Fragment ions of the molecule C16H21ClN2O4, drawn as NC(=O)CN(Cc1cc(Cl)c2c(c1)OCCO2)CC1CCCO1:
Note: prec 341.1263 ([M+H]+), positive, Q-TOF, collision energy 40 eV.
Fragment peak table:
# abundant [over 30%]
183.0213
# less abundant [5 to 30%]
91.0546 / 155.0264 / 157.0057
# low abundance [up to 5%]
165.0108
CCS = 179.5
